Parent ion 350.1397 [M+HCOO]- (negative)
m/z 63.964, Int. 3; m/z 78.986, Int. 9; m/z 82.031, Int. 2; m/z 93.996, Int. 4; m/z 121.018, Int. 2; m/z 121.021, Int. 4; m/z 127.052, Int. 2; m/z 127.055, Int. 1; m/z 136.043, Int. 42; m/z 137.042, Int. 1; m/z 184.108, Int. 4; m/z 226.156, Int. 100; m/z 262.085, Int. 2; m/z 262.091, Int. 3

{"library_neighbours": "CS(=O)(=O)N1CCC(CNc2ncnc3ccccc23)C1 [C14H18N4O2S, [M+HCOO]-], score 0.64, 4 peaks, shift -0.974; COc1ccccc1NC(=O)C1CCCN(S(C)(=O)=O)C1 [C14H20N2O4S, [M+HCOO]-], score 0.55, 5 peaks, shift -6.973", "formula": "C12H23N3O4S", "fragments": "226.156 C11H20N3O2-; 184.108 C8H14N3O2-; 136.043 C4H10NO2S-; 121.021 C3H7NO2S-; 93.996 CH4NO2S-; 78.986 CH3O2S-", "groups": "amide, lactam, sulfonamide", "smiles": "CC(C)N(CCCNC(=O)C1CCC(=O)N1)S(C)(=O)=O", "instrument": "Bruker timsTOF Pro 2", "collision_energy": "40 eV", "ccs": "177.5"}
